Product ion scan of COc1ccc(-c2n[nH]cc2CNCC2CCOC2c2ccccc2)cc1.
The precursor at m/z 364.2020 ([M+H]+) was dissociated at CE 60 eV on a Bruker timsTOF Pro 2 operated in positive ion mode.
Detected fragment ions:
[77.039,16] "C6H5+"
[117.058,68] "C8H7N+"
[133.066,35] "C9H9O+"
[140.050,42] "C10H6N+"
[143.061,38] "C9H7N2+"
[144.068,74] "C9H8N2+"
[145.053,61] "C9H7NO+"
[146.060,21] "C9H8NO+"
[155.061,21] "C10H7N2+"
[156.069,18] "C10H8N2+"
[158.060,18] "C10H8NO+"
[160.077,100] "C10H10NO+"
[170.061,63] "C11H8NO+"
[171.057,24] "C10H7N2O+"
[172.064,77] "C10H8N2O+"
[187.087,78] "C11H11N2O+"
CCS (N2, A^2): 254.0
